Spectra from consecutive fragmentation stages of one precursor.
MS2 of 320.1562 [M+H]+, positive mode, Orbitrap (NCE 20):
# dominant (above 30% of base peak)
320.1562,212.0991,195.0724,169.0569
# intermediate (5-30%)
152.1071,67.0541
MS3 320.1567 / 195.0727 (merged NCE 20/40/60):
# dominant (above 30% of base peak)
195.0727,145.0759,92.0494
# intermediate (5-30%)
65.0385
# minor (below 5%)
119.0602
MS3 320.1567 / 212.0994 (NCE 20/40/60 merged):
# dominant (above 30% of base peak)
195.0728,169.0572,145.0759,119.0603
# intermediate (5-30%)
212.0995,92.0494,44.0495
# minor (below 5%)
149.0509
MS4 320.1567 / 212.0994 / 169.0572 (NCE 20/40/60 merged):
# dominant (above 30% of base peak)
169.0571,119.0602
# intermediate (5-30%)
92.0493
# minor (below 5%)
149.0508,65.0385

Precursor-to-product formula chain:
C17H20F2N3O+, minus C7H11NO gives C10H9F2N2+
C17H20F2N3O+, minus C7H8O gives C10H12F2N3+, minus C2H5N gives C8H7F2N2+
FORMULA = C17H19F2N3O
SMILES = CC(NC(=O)CC1C=CCC1)c1nc2ccccc2n1C(F)F
